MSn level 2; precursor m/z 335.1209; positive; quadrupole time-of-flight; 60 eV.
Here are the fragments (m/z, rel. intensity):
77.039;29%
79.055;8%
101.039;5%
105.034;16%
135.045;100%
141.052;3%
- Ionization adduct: [M+H]+
- Determine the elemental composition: C17H16F2N2O3
- Annotated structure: CC(NC(=O)NCc1ccc2c(c1)OCO2)c1ccc(F)c(F)c1
